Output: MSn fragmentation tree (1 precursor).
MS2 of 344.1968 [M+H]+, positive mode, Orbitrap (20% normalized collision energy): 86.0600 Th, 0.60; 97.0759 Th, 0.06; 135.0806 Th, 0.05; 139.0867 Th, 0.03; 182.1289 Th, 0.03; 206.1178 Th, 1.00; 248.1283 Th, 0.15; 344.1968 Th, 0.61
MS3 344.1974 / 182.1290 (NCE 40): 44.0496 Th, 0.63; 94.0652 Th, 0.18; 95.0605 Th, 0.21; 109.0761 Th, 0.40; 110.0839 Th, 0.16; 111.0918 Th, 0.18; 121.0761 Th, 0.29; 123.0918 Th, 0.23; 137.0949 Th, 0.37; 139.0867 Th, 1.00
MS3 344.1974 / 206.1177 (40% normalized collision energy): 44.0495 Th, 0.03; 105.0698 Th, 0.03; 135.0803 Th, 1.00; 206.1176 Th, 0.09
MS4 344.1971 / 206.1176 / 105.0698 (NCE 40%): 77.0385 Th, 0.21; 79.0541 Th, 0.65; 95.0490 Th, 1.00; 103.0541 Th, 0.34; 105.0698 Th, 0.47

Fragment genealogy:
C19H26N3O3+, minus C10H10O2 gives C9H16N3O+
C19H26N3O3+, minus C7H10N2O gives C12H16NO2+, minus C4H7NO2 gives C8H9+
Q: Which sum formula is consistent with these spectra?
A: C19H25N3O3
Q: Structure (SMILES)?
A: COc1cc(CC(=O)N2CCOCC2c2c(C)n[nH]c2C)ccc1C
Q: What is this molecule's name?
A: 1-[3-(3,5-dimethyl-1H-pyrazol-4-yl)morpholin-4-yl]-2-(3-methoxy-4-methylphenyl)ethan-1-one
